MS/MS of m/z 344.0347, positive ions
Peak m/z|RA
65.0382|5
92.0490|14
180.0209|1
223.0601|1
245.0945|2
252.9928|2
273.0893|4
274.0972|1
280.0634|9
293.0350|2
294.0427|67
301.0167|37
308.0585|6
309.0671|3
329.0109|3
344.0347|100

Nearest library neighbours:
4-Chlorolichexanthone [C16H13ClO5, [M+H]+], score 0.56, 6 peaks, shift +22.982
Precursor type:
[M+H]+
What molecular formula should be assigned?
C17H11Cl2N3O
Annotated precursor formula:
C17H12Cl2N3O+
Which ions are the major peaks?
308.0585 C17H11ClN3O+, 294.0427 C16H9ClN3O+, 280.0634 C16H11ClN3+
List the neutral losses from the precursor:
ClH (hydrogen chloride) to 308.0585
Putative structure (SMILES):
Cn1c(=O)c(-c2nc3ccccc3[nH]2)c(Cl)c2cc(Cl)ccc21
Instrument:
Orbitrap ID-X
Energy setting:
NCE 60
